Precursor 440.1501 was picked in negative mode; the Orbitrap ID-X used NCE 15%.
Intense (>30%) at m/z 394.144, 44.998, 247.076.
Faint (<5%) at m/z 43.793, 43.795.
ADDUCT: [M+HCOO]-
FORMULA: C21H22ClN5O
SMILES: C1c2nnc(Cc3ccccc3Cl)n2CCN1C(=O)NC(C)c1ccccc1
